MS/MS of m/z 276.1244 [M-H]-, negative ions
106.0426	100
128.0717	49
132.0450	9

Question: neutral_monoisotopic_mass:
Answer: 277.1314
Question: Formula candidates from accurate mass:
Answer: C15H19NO4 (+1.0 ppm), C8H16F5N5 (-3.3 ppm), C10H20ClN5O2 (+4.1 ppm); 15 CHNOPSFCl formulas within 10 ppm
Question: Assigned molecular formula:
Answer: C15H19NO4
Question: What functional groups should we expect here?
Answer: carboxylic acid, amide, methoxy, benzene ring, pyrrolidine
Question: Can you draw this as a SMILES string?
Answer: COc1ccccc1CC(=O)N1CCC(C)(C(=O)O)C1
Question: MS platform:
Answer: Bruker timsTOF Pro 2
Question: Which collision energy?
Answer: 60 eV
Question: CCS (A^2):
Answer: 178.6
